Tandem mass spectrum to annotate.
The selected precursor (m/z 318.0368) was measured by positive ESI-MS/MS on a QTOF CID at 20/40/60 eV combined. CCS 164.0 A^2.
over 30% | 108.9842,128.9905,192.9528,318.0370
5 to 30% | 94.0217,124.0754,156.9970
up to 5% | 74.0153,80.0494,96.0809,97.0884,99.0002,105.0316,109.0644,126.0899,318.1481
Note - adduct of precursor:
[M+H-H2O]+
Which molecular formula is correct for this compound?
C13H15ClFNO4S
Propose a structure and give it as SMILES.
O=C(O)CCC1CCCN1S(=O)(=O)c1cccc(Cl)c1F
